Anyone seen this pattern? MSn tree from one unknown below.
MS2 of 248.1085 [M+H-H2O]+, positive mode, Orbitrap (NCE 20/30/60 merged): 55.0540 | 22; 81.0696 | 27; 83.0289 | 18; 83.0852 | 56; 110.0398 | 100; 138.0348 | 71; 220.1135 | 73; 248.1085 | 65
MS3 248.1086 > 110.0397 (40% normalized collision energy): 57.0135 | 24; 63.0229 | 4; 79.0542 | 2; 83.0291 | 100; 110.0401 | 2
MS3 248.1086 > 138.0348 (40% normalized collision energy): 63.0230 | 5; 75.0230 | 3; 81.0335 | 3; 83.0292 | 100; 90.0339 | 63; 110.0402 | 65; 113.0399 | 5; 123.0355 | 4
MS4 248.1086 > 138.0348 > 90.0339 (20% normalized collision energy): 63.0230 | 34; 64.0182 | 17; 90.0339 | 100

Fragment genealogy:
C14H15FNO2+ -(C8H10O2)-> C6H5FN+
C14H15FNO2+ -(C7H10O)-> C7H5FNO+ -(CHFO)-> C6H4N+
Molecular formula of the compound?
C14H16FNO3
Structural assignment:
O=C(O)C1CCCCC1C(=O)Nc1ccccc1F
Substance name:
2-[(2-fluorophenyl)carbamoyl]cyclohexane-1-carboxylic acid
